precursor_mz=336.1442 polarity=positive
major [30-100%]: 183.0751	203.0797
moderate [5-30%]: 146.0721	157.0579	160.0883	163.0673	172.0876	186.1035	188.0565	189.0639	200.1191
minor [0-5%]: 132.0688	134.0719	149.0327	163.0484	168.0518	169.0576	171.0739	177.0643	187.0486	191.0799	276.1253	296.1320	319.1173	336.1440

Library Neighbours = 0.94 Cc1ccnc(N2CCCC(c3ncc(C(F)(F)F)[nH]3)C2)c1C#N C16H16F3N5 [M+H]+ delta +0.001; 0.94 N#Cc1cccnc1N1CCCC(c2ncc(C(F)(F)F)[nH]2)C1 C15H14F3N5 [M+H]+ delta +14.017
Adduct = [M+H]+
Formula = C16H16F3N5
Precursor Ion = C16H17F3N5+
Fragments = 203.0797 C9H10F3N2+; 200.1191 C12H14N3+; 188.0565 C8H7F3N2+; 186.1035 C11H12N3+; 183.0751 C9H9F2N2+; 163.0673 C9H8FN2+; 160.0883 C9H10N3+; 157.0579 C7H7F2N2+
Smiles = Cc1ccc(C#N)c(N2CCCC(c3ncc(C(F)(F)F)[nH]3)C2)n1
Instrument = Bruker timsTOF Pro 2
Collision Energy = 40 eV
